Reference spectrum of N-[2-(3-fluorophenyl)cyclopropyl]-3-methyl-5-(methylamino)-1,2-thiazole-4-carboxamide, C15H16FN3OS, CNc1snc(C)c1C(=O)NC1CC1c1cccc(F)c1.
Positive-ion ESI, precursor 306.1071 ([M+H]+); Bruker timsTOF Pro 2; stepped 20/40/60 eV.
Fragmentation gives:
strong (>30%): 155.0280
medium (5-30%): 306.1079 157.0243 152.0876 135.0609 128.0170 114.0012 109.0453 86.0060
weak (<5%): 133.0452 115.0547 84.9746 82.0291 74.0061
CCS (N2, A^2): 177.4
